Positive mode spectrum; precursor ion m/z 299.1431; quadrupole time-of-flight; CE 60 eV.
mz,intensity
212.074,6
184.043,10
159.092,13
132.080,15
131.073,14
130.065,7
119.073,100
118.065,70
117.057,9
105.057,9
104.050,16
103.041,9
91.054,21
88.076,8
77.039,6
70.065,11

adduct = [M+H]+
formula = C14H22N2O3S
precursor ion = C14H23N2O3S+
fragments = 184.043 C8H10NO2S+; 159.092 C10H11N2+; 132.080 C9H10N+; 131.073 C9H9N+; 119.073 C8H9N+; 118.065 C8H8N+; 104.050 C7H6N+; 70.065 C4H8N+
smiles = CCS(=O)(=O)c1ccc(N2CCN(CCO)CC2)cc1
